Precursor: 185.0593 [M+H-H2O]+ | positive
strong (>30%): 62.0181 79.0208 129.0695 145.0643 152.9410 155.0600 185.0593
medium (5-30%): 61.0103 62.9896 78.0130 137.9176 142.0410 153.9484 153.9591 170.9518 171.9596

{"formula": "C12H10O3", "smiles": "COc1cc2ccccc2cc1C(=O)O", "name": "3-Methoxy-2-naphthoic acid", "instrument": "Orbitrap ID-X", "collision_energy": "NCE 30%"}
